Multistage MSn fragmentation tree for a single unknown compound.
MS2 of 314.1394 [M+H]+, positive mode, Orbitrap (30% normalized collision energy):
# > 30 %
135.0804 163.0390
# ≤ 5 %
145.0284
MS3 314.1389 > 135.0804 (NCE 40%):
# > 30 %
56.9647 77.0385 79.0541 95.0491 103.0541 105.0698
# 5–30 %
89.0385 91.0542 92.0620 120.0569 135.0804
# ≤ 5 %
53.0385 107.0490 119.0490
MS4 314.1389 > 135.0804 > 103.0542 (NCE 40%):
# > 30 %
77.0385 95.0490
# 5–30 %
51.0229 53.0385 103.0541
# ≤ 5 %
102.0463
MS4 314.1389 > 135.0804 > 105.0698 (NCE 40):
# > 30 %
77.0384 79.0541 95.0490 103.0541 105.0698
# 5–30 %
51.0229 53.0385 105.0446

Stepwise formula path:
C18H20NO4+ -(C9H9NO3)-> C9H11O+ -(CH4O)-> C8H7+
C18H20NO4+ -(C9H9NO3)-> C9H11O+ -(CH2O)-> C8H9+
{"formula": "C18H19NO4", "name": "N-Caffeoyl O-methyltyramine", "smiles": "COc1ccc(CCNC(=O)C=Cc2ccc(O)c(O)c2)cc1"}
